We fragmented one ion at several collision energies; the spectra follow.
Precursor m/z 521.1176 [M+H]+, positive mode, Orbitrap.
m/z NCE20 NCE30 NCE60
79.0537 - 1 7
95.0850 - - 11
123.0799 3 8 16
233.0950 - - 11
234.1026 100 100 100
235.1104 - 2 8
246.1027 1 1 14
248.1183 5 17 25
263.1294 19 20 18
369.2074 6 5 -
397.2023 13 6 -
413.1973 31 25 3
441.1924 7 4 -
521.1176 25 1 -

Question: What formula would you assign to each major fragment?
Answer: 413.1973 C25H25N4O2+; 397.2023 C25H25N4O+; 263.1294 C16H15N4+; 234.1026 C15H12N3+; 123.0799 C8H11O+; 95.0850 C7H11+
Question: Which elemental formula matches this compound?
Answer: C26H25BrN4O3
Question: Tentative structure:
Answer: C(Cc1ccc(Nc2nccc3ccncc23)cc1)(NC1=C(Br)C(=O)C12CCCCC2)C(=O)O
Question: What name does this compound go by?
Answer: Zaurategrast
